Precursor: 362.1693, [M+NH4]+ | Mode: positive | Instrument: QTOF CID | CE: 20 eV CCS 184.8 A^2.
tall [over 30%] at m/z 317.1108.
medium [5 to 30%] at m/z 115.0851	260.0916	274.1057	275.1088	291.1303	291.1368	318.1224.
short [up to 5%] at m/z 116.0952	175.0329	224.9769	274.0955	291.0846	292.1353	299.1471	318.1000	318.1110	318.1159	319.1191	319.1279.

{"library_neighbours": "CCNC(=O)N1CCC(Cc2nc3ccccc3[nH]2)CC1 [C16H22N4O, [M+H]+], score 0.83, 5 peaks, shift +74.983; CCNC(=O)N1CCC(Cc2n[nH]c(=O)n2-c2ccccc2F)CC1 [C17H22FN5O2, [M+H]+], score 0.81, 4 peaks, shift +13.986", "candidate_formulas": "C16H19F3N2O3 (+2.0 ppm), C14H27F2O3PS (-9.3 ppm), C12H15F3N8O (+9.8 ppm); 72 CHNOPSFCl formulas within 10 ppm", "formula": "C16H19F3N2O3", "fragments": "317.1108 C14H16F3N2O3+; 274.1057 C13H15F3NO2+; 260.0916 C12H13F3NO2+", "groups": "amide; benzene ring; piperidine; trifluoromethyl", "smiles": "C1CC(C)N(C(=O)Cc2ccc(OC(F)(F)F)cc2)CC1C(N)=O", "name": "6-methyl-1-{2-[4-(trifluoromethoxy)phenyl]acetyl}piperidine-3-carboxamide"}
